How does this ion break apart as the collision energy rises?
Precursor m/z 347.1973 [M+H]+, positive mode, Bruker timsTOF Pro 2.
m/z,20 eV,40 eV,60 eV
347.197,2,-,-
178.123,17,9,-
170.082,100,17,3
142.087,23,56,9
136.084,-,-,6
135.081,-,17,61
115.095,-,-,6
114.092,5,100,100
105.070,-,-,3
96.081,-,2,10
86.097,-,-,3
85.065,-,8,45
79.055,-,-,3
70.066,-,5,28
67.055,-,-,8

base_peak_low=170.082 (C8H12NO3+); base_peak_high=114.092 (C6H12NO+)
Main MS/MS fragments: 178.123 C11H16NO+; 170.082 C8H12NO3+; 142.087 C7H12NO2+; 135.081 C9H11O+; 114.092 C6H12NO+; 96.081 C6H10N+; 85.065 C5H9O+; 70.066 C4H8N+
Best-fit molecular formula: C19H26N2O4
Write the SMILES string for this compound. COc1ccc2c(c1)N(C(=O)CN1CCCCC(O)C1=O)CCCC2
Identity: 3-hydroxy-1-[2-(8-methoxy-2,3,4,5-tetrahydro-1H-1-benzazepin-1-yl)-2-oxoethyl]azepan-2-one
